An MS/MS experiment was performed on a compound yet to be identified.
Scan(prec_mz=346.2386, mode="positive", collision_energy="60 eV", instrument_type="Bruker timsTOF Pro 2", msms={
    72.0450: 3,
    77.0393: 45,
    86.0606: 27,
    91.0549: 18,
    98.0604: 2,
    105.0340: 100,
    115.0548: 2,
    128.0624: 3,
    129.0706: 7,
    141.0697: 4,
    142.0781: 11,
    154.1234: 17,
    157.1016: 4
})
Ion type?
[M+H]+
Formula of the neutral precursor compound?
C21H31NO3
Top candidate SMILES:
CC(C)(CCC(=O)N1CCOCC1C1CCCC1O)c1ccccc1
